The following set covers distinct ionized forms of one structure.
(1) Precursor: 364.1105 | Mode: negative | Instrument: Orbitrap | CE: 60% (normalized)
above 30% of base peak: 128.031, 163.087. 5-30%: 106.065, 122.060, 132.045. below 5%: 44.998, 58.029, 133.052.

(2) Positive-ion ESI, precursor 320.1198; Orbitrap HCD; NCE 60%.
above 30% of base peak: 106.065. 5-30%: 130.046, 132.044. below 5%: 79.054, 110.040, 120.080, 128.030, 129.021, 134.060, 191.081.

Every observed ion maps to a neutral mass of 319.1123 from 364.1105 as [M+HCOO]-, 319.1125 from 320.1198 as [M+H]+.
Best-fit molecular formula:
C16H15F2N3O2
MS2 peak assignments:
from the [M+HCOO]- precursor, 163.087 C9H11N2O-; 132.045 C8H6NO-; 128.031 C6H4F2N-; 122.060 C7H8NO-; 106.065 C7H8N-
Report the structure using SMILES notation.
CNC(=O)Cc1ccc(NC(=O)Nc2c(F)cccc2F)cc1
